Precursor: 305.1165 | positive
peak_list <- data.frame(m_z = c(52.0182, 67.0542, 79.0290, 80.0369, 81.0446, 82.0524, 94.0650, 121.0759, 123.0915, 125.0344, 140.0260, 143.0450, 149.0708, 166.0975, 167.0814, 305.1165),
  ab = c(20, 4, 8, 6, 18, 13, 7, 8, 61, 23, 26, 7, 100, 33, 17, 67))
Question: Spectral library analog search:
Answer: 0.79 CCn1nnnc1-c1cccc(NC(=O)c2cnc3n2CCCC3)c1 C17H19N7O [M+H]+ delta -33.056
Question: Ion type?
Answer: [M+H]+
Question: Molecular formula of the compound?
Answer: C15H17ClN4O
Question: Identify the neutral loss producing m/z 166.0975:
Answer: C7H6ClN
Question: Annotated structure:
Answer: C1CCc2ncc(C(=O)NC(C)c3ccc(Cl)cn3)n2C1
Question: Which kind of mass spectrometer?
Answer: Orbitrap ID-X, MSn scans merged into one pseudo-MS2
Question: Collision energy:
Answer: NCE 20/40/45/60 merged
